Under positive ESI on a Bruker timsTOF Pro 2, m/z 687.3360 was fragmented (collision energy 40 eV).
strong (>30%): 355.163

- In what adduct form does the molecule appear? [2M+Na]+
- Anyone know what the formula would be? C18H24N2O4
- Assign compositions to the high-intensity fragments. 355.163 C18H24N2NaO4+
